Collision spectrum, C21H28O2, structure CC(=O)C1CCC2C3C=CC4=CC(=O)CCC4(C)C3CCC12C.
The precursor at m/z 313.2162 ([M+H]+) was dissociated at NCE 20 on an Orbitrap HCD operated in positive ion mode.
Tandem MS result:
  313.2178,100
  295.2073,71
  253.1962,18
  85.0649,17
  229.1597,15
  277.1965,14
  255.1754,13
  173.0970,12
  271.2068,12
  199.1127,12
  269.1913,11
  239.1443,11
  159.1174,11
  211.1489,9
  175.1125,9
  177.1282,9
  171.0811,8
  97.0650,8
  171.1176,8
  237.1645,8
